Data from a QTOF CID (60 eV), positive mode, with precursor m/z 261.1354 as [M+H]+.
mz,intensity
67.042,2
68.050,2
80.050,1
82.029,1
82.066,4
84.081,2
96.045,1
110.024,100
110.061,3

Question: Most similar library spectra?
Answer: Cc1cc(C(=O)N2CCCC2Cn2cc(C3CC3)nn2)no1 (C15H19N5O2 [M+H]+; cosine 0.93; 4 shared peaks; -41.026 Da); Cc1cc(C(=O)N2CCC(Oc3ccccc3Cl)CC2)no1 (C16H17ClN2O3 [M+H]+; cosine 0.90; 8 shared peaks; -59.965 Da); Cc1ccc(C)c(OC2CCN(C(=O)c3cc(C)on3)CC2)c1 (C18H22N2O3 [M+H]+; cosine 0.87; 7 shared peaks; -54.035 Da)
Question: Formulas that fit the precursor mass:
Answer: C13H16N4O2 (+3.1 ppm), C12H21ClN2O2 (-4.0 ppm), C10H20ClF3N2 (+5.4 ppm); 12 CHNOPSFCl formulas within 10 ppm
Question: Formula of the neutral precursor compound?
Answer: C13H16N4O2
Question: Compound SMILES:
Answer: C(C1CCCN1C(=O)c1cc(C)on1)n1cccn1
